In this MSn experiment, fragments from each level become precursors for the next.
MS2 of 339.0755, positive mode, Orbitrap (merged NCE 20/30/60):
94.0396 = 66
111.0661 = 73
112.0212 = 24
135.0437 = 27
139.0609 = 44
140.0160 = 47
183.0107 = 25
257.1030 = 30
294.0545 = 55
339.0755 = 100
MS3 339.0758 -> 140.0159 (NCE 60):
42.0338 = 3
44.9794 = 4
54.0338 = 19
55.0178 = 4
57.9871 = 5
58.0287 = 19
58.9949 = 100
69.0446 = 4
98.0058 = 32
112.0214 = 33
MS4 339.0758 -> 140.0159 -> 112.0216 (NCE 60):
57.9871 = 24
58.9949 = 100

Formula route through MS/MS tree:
C13H15N4O5S+ -(C7H9N3O4)-> C6H6NOS+ -(CO)-> C5H6NS+
Adduct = [M+H]+
Formula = C13H14N4O5S
Smiles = Cc1cc(S(=O)(=O)Nc2cnn(CC(N)=O)c2)ccc1C(=O)O
